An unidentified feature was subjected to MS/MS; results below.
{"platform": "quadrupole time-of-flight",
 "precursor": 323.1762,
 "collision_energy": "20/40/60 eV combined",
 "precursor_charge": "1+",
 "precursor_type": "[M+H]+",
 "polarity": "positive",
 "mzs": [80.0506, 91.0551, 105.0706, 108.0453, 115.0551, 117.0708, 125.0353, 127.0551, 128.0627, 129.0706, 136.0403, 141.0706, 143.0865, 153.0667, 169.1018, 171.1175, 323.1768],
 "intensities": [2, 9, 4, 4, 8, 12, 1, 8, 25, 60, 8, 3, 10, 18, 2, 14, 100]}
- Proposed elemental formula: C20H22N2O2
- Which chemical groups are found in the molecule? amide; benzene ring
- 2D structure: O=C(NC1C2CCC1Cc1ccccc1C2)c1ocnc1C1CC1
